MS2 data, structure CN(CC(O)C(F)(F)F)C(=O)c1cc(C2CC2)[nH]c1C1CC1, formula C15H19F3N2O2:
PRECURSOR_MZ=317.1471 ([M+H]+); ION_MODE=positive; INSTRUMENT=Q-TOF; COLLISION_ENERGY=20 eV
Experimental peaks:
317.148 100 "C15H20F3N2O2+", 174.092 66 "C11H12NO+", 170.043 81 "C5H7F3NO2+", 148.112 88 "C10H14N+", 146.097 6 "C10H12N+", 142.048 6 "C4H7F3NO+"
